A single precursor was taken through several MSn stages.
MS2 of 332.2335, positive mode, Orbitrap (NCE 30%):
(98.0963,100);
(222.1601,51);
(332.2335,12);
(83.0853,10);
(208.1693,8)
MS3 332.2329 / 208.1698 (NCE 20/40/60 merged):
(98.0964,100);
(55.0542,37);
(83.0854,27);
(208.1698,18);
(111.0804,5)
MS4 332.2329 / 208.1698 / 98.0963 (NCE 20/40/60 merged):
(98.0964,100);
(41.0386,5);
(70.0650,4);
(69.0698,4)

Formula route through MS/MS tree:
C19H30N3O2+, minus C6H8N2O gives C13H22NO+, minus C7H10O gives C6H12N+
1. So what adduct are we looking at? [M+H]+
2. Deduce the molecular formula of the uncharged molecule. C19H29N3O2
3. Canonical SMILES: Cc1ncn(CC2CCN(C(=O)CC3CCCC3)CC2)c(=O)c1C
4. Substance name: 3-{[1-(2-cyclopentylacetyl)piperidin-4-yl]methyl}-5,6-dimethyl-3,4-dihydropyrimidin-4-one
